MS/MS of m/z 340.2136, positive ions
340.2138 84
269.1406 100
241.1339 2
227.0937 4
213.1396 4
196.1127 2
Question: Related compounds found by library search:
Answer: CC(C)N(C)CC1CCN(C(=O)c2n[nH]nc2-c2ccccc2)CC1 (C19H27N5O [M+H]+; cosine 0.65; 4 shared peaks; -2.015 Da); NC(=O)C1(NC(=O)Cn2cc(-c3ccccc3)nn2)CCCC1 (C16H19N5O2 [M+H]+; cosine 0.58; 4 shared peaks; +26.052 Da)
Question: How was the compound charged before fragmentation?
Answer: [M+H]+
Question: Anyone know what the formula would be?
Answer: C19H25N5O
Question: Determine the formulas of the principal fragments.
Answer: 269.1406 C15H17N4O+; 227.0937 C12H11N4O+; 213.1396 C14H17N2+
Question: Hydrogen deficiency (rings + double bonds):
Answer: 10
Question: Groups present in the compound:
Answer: amide; tertiary amine; benzene ring; pyrrolidine
Question: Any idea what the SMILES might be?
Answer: CC(C)n1cc(C(=O)N2CCc3c(CN4CCCC4)cccc32)nn1
Question: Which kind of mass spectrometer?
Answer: Bruker timsTOF Pro 2
Question: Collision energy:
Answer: 20 eV
Question: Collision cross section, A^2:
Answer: 194.3
